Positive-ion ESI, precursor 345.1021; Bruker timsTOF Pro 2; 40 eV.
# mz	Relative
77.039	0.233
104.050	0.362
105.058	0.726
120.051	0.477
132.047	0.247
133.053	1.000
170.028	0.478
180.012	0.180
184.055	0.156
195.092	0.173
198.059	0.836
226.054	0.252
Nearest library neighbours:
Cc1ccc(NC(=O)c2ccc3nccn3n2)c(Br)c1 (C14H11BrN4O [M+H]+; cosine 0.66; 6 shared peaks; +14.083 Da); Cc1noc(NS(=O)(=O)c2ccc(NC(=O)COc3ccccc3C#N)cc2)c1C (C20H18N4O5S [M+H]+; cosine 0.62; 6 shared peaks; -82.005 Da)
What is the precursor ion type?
[M+H]+
Neutral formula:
C16H16N4O3S
What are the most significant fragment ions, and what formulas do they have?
226.054 C10H12NO3S+; 198.059 C9H12NO2S+; 180.012 C8H6NO2S+; 170.028 C7H8NO2S+; 105.058 C7H7N+; 104.050 C7H6N+; 77.039 C6H5+
Unsaturation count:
11
Any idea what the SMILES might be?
CCS(=O)(=O)c1ccc(NC(=O)Cn2nnc3ccccc32)cc1
